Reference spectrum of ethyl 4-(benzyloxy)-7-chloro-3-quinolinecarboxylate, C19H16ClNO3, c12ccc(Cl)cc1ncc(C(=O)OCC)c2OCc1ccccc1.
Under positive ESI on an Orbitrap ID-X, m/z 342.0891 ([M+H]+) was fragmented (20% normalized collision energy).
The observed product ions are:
91.0533: 419 | 296.0472: 53 | 314.0576: 999 | 342.0887: 504
